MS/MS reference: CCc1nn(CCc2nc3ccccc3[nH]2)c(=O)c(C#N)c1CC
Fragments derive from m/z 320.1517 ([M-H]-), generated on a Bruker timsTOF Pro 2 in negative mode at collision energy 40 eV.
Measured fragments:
176.083 1000
149.072 309
147.057 148
131.061 142
156.057 74
158.073 59
145.039 38
184.052 36
130.053 34
78.034 32
160.066 25
162.080 21
Collision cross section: 181.6
